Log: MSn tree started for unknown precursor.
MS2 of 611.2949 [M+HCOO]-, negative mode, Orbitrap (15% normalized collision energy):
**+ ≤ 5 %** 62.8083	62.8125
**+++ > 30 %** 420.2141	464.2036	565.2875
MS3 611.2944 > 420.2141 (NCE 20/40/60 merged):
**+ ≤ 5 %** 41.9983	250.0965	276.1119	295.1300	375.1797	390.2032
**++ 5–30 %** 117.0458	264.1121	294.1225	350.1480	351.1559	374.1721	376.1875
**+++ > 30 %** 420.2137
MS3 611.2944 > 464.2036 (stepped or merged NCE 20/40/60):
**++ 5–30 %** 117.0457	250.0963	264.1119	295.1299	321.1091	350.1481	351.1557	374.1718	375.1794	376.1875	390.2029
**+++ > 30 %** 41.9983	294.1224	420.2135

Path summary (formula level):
C29H39N8O7- -(C6H13NO3)-> C23H26N7O4-
So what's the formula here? C28H38N8O5. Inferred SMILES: CC1CN(C(=O)Nc2ccc(-c3nc(N4CCOCC4)c4cnn(CCCCCCC(=O)NO)c4n3)cc2)CCO1. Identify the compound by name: HDACs/mTOR Inhibitor 1.
